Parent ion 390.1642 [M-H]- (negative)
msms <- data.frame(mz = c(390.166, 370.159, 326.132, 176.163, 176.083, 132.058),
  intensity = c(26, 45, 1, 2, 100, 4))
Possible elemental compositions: C11H25F3N7O3P (+1.6 ppm), C20H23F2N3O3 (+1.9 ppm), C14H24F2N7O2P (+4.5 ppm); 98 CHNOPSFCl formulas within 10 ppm. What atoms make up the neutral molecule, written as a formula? C20H23F2N3O3. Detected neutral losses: FH (hydrogen fluoride) to 370.159. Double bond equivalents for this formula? 10. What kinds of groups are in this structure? amide; benzene ring; pyrazole; aryl fluoride. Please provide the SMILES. CC1Cc2c(C(=O)NC3(c4ccc(F)cc4F)CCOCC3)n[nH]c2C(C)O1. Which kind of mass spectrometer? Bruker timsTOF Pro 2. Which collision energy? 20 eV. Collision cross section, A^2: 196.9.
